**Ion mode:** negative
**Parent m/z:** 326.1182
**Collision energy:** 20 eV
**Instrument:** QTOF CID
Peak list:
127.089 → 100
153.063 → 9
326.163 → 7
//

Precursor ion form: [M+HCOO]-
Anyone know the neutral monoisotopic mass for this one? 281.1198
Formula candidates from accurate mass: C13H19N3O2S (+0.7 ppm), C21H15N (-1.6 ppm), C12H24ClNO2S (-5.8 ppm), C14H20NO3P (+6.8 ppm), C13H16FN3O3 (+8.6 ppm); 22 CHNOPSFCl formulas within 10 ppm
Which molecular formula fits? C13H19N3O2S
Any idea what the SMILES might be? Cc1ccc(CNC(=O)NCC(=O)NCC2CC2)s1
